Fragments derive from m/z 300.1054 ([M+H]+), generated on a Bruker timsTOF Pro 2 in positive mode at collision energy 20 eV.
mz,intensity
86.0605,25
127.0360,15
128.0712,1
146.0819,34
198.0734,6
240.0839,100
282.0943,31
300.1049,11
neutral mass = 299.0969
formula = C14H15F2NO4
rdbe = 7
smiles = O=C(Cc1c(F)cccc1F)N1CCOCC1CC(=O)O
